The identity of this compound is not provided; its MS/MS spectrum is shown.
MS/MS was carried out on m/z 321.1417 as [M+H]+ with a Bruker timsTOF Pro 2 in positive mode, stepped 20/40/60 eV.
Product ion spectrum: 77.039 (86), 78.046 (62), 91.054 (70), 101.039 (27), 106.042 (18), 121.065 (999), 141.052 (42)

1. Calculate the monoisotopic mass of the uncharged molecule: 320.1336
2. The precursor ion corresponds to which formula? C17H19F2N2O2+
3. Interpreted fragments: 141.052 C8H7F2+; 121.065 C8H9O+; 91.054 C7H7+; 78.046 C6H6+; 77.039 C6H5+
4. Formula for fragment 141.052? C8H7F2+
5. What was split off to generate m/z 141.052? C9H12N2O2
6. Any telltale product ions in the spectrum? 121.065 = methoxybenzyl, 91.054 = benzyl/tropylium, 77.039 = phenyl
7. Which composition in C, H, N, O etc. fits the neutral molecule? C17H18F2N2O2
8. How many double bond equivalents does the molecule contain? 9
9. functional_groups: methoxy; urea; benzene ring; aryl fluoride
10. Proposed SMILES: c1cc(CNC(=O)NC(C)c2ccc(F)cc2F)ccc1OC
